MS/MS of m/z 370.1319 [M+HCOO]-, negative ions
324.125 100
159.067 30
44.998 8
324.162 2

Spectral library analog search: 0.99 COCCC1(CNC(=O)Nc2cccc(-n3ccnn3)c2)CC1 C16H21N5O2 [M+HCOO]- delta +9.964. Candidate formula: C17H16FN5O. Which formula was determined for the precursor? C18H17FN5O3-. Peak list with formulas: 324.125 C17H15FN5O-. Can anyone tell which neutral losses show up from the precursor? CH2O2 (formic acid from the adduct) to 324.125. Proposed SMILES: O=C(NCCc1ccc(F)cc1)c1ccc2nnc(C3CC3)n2n1. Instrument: Orbitrap ID-X. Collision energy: NCE 15.
